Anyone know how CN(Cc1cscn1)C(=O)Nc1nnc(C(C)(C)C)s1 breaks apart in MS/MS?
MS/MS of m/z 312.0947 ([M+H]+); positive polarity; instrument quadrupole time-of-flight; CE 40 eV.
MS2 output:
70.9951:33 84.0805:25 98.0064:689[C4H4NS+] 127.9919:226[C3H2N3OS+] 129.0485:365[C5H9N2S+] 141.0488:50[C6H9N2S+] 184.0545:999[C7H10N3OS+] 186.0503:68
Ion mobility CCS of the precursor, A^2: 171.4
